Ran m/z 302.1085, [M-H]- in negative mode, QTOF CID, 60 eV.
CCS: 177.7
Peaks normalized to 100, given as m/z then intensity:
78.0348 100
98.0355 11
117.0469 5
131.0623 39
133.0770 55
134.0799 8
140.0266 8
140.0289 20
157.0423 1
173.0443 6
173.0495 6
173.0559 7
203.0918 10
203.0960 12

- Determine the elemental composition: C14H17N5OS
- Connectivity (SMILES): CC(c1cccnc1)N(C)C(=O)Nc1nc(C2CC2)ns1
